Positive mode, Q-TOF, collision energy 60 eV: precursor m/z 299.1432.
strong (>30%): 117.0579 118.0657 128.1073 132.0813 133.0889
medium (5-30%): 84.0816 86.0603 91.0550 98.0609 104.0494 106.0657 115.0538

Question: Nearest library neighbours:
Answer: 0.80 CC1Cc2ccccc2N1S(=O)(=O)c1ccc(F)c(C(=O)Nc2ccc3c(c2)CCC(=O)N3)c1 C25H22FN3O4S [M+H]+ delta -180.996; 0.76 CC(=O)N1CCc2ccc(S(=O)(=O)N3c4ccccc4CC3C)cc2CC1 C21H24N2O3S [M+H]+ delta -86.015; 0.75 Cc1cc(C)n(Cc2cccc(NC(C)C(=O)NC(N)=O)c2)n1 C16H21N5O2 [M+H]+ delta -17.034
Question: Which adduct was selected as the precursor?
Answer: [M+H]+
Question: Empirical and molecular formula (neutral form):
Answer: C14H22N2O3S
Question: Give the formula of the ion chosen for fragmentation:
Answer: C14H23N2O3S+
Question: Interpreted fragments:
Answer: 133.0889 C9H11N+, 132.0813 C9H10N+, 128.1073 C7H14NO+, 118.0657 C8H8N+, 117.0579 C8H7N+
Question: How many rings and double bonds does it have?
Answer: 5
Question: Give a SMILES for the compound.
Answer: CC(CN1CCOCC1)Nc1ccc(S(C)(=O)=O)cc1
Question: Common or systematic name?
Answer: 4-methanesulfonyl-N-[1-(morpholin-4-yl)propan-2-yl]aniline
